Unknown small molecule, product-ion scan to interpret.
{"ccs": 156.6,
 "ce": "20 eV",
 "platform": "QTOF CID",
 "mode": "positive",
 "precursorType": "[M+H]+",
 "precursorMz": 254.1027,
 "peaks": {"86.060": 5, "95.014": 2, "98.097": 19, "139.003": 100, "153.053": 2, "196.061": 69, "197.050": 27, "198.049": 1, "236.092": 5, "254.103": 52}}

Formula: C12H15NO5
Smiles: CC1CN(C(=O)c2ccc(C(=O)O)o2)C(C)CO1
Name: 5-(2,5-dimethylmorpholine-4-carbonyl)furan-2-carboxylic acid
